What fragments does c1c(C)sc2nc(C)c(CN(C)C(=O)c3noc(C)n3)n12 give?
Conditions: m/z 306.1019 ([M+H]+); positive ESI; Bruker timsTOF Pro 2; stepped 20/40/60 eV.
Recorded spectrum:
strong (>30%): 306.1023 [C13H16N5O2S+] 165.0488 [C8H9N2S+]
medium (5-30%): 221.0860 167.0480 153.0487 [C7H9N2S+] 151.0328 [C7H7N2S+] 150.0668 139.0333 [C6H7N2S+]
weak (<5%): 264.0920 [C11H14N5OS+] 196.0904 [C9H14N3S+] 125.0212 [C4H3N3O2+] 124.0218 83.0239 [C3H3N2O+]
